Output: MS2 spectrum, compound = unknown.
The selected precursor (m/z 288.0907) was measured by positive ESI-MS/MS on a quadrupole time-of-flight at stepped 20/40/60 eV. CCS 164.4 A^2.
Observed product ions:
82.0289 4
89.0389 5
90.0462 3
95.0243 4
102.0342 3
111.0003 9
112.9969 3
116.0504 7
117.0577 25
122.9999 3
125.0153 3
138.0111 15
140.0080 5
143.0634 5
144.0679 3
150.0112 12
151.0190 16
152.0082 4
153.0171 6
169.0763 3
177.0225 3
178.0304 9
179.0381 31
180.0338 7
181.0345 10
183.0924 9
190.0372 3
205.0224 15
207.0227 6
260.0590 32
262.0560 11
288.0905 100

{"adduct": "[M+H]+", "precursor_ion": "C15H15ClN3O+", "formula": "C15H14ClN3O", "name": "5-[1-(2-chlorophenyl)-1H-imidazole-5-carbonyl]-5-azaspiro[2.3]hexane", "smiles": "O=C(c1cncn1-c1ccccc1Cl)N1CC2(CC2)C1"}
